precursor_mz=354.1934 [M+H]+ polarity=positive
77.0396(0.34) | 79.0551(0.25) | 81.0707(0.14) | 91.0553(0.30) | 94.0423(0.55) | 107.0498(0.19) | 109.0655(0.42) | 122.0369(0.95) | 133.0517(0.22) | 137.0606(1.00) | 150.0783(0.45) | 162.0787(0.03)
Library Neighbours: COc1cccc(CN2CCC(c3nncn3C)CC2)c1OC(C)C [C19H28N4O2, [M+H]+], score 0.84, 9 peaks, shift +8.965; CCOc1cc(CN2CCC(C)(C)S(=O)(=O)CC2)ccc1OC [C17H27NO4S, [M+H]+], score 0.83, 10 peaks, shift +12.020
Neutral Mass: 353.1852
Formula: C19H23N5O2
Groups: methoxy, benzene ring, pyrazole, pyrimidine
Smiles: COc1cccc(CNc2ncnc3c2cnn3C)c1OC1CCCC1
Instrument: Bruker timsTOF Pro 2
Collision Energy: 60 eV
Ccs: 185.3
